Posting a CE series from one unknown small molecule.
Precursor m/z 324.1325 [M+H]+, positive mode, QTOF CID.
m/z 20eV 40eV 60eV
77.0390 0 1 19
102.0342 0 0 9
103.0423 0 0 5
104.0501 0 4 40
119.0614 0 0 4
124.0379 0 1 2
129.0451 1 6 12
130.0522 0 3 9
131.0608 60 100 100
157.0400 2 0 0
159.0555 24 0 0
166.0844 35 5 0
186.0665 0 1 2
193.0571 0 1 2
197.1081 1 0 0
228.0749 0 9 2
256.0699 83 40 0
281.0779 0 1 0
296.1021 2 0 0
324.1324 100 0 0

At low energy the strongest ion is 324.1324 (C16H17F3N3O+), but at high energy 131.0608 (C8H7N2+) outgrows it.
Annotate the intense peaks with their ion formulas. 256.0699 C11H9F3N3O+, 166.0844 C7H11F3N+, 159.0555 C9H7N2O+, 131.0608 C8H7N2+, 129.0451 C8H5N2+, 77.0390 C6H5+
Formula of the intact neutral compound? C16H16F3N3O
Which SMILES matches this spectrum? CC(C1CC1)N(CC(F)(F)F)C(=O)c1cnc2ccccc2n1
Name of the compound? N-(1-cyclopropylethyl)-N-(2,2,2-trifluoroethyl)quinoxaline-2-carboxamide
